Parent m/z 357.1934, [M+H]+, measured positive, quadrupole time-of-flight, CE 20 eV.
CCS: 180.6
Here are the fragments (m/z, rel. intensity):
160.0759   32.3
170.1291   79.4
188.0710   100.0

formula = C19H24N4O3
smiles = O=C(CN1CCc2ccccc2C1=O)N1CCCC(N2CCNC2=O)C1
